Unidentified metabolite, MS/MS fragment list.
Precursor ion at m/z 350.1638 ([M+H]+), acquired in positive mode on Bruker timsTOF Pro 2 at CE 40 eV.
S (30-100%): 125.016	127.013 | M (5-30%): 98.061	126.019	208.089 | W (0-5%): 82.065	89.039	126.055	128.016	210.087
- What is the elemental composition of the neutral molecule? C18H24ClN3O2
- Annotated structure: O=C(CN1CCCC1=O)NC1CCN(Cc2ccc(Cl)cc2)CC1
